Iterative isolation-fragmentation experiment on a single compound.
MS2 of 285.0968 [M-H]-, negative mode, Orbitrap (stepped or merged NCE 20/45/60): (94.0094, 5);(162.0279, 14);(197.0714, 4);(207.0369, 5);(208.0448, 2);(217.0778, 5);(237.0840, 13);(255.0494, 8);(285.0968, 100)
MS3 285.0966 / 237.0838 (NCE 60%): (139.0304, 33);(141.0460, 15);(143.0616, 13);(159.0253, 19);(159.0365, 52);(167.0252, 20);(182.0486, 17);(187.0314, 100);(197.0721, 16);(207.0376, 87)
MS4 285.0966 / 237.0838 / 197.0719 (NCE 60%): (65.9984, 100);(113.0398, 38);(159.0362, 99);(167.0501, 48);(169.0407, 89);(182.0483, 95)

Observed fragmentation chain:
C12H12F3N4O-, minus FHN2 gives C12H11F2N2O-, minus F2H2 gives C12H9N2O-
Formula: C12H13F3N4O
Structure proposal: CCC(C)C1=NN(c2ccc(C(F)(F)F)nn2)C(=O)C1
